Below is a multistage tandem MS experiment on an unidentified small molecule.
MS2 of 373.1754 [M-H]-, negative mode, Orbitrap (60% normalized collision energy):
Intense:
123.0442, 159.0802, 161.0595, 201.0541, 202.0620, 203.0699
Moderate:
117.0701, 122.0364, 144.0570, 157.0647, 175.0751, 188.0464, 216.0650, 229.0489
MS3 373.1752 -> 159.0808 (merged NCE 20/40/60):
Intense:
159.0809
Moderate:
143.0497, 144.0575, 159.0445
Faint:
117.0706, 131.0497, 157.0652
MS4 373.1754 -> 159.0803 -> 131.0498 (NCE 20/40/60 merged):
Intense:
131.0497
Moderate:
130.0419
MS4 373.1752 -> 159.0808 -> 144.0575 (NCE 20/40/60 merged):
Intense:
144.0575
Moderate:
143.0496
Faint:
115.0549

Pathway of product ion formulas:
C20H25N2O5- -(C9H14N2O4)-> C11H11O- -(C2H4)-> C9H7O-
C20H25N2O5- -(C9H14N2O4)-> C11H11O- -(CH3)-> C10H8O-
formula	C20H26N2O5
smiles	Cc1c(CC(=O)NCCCN2CCOCC2)c(=O)oc2c(C)c(O)ccc12
name	2-(7-hydroxy-4,8-dimethyl-2-oxo-2H-chromen-3-yl)-N-[3-(4-morpholinyl)propyl]acetamide
